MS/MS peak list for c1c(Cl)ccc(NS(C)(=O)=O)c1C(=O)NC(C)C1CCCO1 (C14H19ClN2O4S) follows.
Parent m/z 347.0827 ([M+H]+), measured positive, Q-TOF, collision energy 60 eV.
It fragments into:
154.0055:100 C7H5ClNO+
152.9979:84
138.0109:61 C7H5ClN+
125.0033:49
126.0111:45 C6H5ClN+
139.0178:35
Ion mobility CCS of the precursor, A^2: 172.8
